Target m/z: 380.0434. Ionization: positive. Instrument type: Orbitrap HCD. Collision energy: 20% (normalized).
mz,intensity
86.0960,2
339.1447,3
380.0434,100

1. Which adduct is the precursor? [M+H]+
2. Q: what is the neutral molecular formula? C13H19BrFN3O2S
3. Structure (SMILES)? CCCN1CCN(c2c(F)cc(S(N)(=O)=O)cc2Br)CC1
